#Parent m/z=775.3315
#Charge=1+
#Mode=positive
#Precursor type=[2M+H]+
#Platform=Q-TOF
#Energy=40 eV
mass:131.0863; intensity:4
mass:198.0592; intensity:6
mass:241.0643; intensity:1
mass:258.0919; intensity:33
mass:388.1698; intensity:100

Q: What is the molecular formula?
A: C20H25N3O3S
Q: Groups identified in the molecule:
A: sulfonamide, urea, benzene ring
Q: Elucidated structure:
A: CNS(=O)(=O)c1ccc(C(C)NC(=O)NC2(C)Cc3ccccc3C2)cc1
